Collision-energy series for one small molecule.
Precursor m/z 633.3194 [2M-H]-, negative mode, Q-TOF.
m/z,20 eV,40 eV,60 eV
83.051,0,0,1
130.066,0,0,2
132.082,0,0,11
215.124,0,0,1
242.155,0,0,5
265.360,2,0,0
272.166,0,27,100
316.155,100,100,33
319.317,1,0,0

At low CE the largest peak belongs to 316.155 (C18H22NO4-); by high CE, 272.166 (C17H22NO2-) is largest.
Which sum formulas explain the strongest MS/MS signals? 316.155 C18H22NO4-; 272.166 C17H22NO2-; 132.082 C9H10N-. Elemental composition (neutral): C18H23NO4. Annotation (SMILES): C1Cc2c(cccc2C(=O)O)CN1C(=O)C1CCCOC1CC. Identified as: 2-(2-ethyloxane-3-carbonyl)-1,2,3,4-tetrahydroisoquinoline-5-carboxylic acid.
